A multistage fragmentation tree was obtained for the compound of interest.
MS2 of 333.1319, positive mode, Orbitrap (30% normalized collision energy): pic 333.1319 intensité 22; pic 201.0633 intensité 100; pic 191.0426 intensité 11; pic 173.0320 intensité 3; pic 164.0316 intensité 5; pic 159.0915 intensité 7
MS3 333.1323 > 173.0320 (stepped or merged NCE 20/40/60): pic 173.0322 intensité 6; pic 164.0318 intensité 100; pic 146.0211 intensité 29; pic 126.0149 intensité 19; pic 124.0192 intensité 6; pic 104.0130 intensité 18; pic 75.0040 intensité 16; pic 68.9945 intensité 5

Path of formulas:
C17H16F3N4+ -(C10H12N2)-> C7H4F3N2+
{"adduct": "[M+H]+", "formula": "C17H15F3N4", "smiles": "Cc1nc2ccccc2n1C1CN(c2cc(C(F)(F)F)ccn2)C1"}
